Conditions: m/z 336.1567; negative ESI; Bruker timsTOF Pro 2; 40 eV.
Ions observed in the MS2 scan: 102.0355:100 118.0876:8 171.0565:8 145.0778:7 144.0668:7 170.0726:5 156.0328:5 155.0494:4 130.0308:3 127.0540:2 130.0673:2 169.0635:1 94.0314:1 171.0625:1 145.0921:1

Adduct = [M+HCOO]-
Fragments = 171.0565 C10H7N2O-, 170.0726 C10H8N3-, 156.0328 C9H4N2O-, 145.0778 C9H9N2-, 144.0668 C6H10NO3-, 118.0876 C5H12NO2-, 102.0355 C7H4N-
Formula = C15H21N3O3
Groups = alcohol, methoxy, nitrile, urea, benzene ring
Smiles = COCC(C)(O)CNC(=O)NC(C)c1cccc(C#N)c1
Name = 1-[1-(3-cyanophenyl)ethyl]-3-(2-hydroxy-3-methoxy-2-methylpropyl)urea
